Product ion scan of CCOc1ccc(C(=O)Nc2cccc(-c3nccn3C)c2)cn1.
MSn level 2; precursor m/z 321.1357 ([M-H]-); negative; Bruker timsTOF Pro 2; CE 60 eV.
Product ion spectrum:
248.0736 (100.0) / 276.0652 (80.5) "C15H8N4O2-"
291.0901 (76.2) "C16H11N4O2-" / 249.0542 (42.0)
236.0463 (38.2) / 93.0229 (30.9)
94.0307 (29.9) "C5H4NO-" / 76.0198 (20.8) "C5H2N-"
263.0947 (18.1) "C15H11N4O-" / 275.0588 (12.4)
170.0722 (8.2) "C10H8N3-" / 221.0601 (8.0)
264.0781 (7.9) "C15H10N3O2-" / 122.0607 (7.8) "C7H8NO-"
207.0564 (5.5) "C13H7N2O-" / 237.0660 (3.5)
